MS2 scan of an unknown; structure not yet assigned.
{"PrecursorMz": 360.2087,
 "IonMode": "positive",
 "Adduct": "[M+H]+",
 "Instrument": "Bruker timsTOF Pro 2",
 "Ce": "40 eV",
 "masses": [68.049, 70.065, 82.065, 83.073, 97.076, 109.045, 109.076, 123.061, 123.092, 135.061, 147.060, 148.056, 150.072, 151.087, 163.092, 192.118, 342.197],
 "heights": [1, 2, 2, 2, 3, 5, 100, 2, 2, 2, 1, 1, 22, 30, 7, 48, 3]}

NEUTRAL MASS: 359.2009
PRECURSOR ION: C20H27FN3O2+
FRAGMENTS: 192.118 C12H15FN+, 151.087 C8H11N2O+, 109.076 C6H9N2+
DIAGNOSTIC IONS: 109.045 = fluorobenzyl
FORMULA: C20H26FN3O2
RDBE: 9
GROUPS: amide, alcohol, benzene ring, piperidine, pyrazole, aryl fluoride
SMILES: Cc1nn(C)cc1CCC(=O)N1CCC(O)(Cc2ccccc2F)CC1
